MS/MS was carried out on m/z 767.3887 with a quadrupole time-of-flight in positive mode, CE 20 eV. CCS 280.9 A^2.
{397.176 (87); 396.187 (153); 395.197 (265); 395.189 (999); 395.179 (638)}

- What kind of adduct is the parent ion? [2M+Na]+
- Give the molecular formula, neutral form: C20H28N4OS
- Peak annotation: 395.189 C20H28N4NaOS+
